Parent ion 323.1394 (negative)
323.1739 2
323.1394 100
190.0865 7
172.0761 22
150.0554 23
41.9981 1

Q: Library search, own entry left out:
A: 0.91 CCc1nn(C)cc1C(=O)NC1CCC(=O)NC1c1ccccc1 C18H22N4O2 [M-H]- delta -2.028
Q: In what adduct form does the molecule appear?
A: [M-H]-
Q: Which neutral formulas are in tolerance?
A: C11H21F5N2O3 (-1.7 ppm), C19H20N2O3 (-2.2 ppm), C12H17FN8O2 (+2.5 ppm), C10H22FN6O3P (-2.6 ppm), C12H26ClN4O2P (-4.7 ppm); 21 CHNOPSFCl formulas within 5 ppm
Q: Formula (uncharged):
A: C19H20N2O3
Q: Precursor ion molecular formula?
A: C19H19N2O3-
Q: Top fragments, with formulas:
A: 190.0865 C11H12NO2-; 172.0761 C11H10NO-; 150.0554 C8H8NO2-
Q: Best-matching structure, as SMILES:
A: COc1cccc(C(=O)NC2CCC(=O)NC2c2ccccc2)c1
Q: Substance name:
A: rac-3-methoxy-N-[(2R,3S)-6-oxo-2-phenylpiperidin-3-yl]benzamide
Q: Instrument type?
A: Orbitrap ID-X
Q: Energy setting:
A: 20% (normalized)
